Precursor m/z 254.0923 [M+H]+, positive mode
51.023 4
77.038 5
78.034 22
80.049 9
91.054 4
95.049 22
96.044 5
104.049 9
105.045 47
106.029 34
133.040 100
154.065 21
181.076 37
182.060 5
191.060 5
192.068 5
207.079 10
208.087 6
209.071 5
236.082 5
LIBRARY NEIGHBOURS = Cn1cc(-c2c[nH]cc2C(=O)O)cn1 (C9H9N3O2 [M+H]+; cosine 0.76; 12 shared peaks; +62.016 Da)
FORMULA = C14H11N3O2
SMILES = O=C(O)c1c[nH]cc1-c1cnn(-c2ccccc2)c1
INSTRUMENT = Orbitrap ID-X
COLLISION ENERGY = NCE 60%
